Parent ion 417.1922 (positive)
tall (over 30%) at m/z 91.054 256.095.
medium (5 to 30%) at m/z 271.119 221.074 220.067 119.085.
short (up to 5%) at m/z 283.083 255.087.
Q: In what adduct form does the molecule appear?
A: [M+H]+
Q: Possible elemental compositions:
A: C24H24N4O3 (+0.2 ppm), C18H38Cl2N2S2 (-1.0 ppm), C19H32F4OS2 (+4.5 ppm), C20H32O7S (-4.7 ppm); 68 CHNOPSFCl formulas within 5 ppm
Q: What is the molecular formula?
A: C24H24N4O3
Q: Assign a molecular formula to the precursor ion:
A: C24H25N4O3+
Q: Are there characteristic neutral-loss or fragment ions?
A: 91.054 = benzyl/tropylium
Q: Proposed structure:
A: CCC(C(=O)Nc1cc(-c2cn3nc(OC)ccc3n2)ccc1OC)c1ccccc1
Q: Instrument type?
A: Orbitrap ID-X
Q: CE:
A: NCE 60%
